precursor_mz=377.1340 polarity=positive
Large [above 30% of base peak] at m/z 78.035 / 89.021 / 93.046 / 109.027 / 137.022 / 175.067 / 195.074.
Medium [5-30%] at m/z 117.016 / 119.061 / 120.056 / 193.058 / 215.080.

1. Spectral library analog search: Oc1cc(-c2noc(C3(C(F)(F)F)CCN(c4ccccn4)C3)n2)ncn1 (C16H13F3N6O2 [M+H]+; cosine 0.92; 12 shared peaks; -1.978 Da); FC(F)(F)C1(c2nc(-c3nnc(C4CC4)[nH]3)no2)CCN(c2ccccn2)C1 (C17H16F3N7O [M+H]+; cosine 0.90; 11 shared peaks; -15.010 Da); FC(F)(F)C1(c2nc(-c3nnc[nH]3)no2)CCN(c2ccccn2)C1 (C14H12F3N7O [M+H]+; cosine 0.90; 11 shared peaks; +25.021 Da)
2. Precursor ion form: [M+H]+
3. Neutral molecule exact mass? 376.1259
4. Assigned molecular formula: C17H15F3N6O
5. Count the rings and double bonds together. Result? 12
6. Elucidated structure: Cc1cnc(-c2noc(C3(C(F)(F)F)CCN(c4ccccn4)C3)n2)nc1
7. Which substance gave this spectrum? 5-methyl-2-{5-[1-(pyridin-2-yl)-3-(trifluoromethyl)pyrrolidin-3-yl]-1,2,4-oxadiazol-3-yl}pyrimidine
8. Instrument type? Bruker timsTOF Pro 2
9. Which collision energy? 60 eV
10. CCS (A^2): 178.8
